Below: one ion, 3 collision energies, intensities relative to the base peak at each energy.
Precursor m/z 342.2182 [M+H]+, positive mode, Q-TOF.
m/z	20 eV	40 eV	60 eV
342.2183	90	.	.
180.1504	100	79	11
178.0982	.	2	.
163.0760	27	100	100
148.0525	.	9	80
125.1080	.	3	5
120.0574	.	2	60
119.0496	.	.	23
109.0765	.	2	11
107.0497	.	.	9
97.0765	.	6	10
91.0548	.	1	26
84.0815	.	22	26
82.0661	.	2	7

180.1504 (C10H18N3+) rules the low-energy spectrum, and 163.0760 (C10H11O2+) rules the high-energy one.
fragments: 180.1504 C10H18N3+; 163.0760 C10H11O2+; 119.0496 C8H7O+; 109.0765 C6H9N2+; 91.0548 C7H7+; 84.0815 C5H10N+
formula: C20H27N3O2
name: 2-[4-(1-ethyl-1H-pyrazol-4-yl)piperidine-1-carbonyl]-5-(propan-2-yl)phenol
smiles: CCn1cc(C2CCN(C(=O)c3ccc(C(C)C)cc3O)CC2)cn1
